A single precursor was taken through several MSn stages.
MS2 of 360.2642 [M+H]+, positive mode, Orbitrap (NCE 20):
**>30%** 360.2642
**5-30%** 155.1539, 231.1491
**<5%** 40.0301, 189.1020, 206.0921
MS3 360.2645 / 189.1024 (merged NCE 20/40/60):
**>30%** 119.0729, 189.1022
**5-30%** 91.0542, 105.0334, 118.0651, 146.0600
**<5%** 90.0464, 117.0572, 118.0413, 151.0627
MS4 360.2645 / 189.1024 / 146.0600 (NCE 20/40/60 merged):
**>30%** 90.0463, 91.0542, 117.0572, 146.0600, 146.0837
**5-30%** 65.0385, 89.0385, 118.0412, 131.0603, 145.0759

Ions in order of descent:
C21H34N3O2+, minus C10H21NO gives C11H13N2O+, minus C2H5N gives C9H8NO+
FORMULA	C21H33N3O2
SMILES	CC(C)N1CCN(c2ccc(C(=O)NCC3CCCCC3O)cc2)CC1
